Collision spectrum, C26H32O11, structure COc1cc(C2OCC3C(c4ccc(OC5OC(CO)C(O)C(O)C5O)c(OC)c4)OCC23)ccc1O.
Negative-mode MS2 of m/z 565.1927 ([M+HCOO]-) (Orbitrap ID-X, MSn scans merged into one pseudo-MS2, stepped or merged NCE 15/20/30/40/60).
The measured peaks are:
mz_array = [108.022,121.030,122.037,136.017,151.040,161.045,357.132,519.185]
intensity_array = [45,181,70,842,999,46,659,40]
ion = ["C6H4O2-","C7H5O2-","C7H6O2-","C7H4O3-","C8H7O3-","C6H9O5-","","C26H31O11-"]
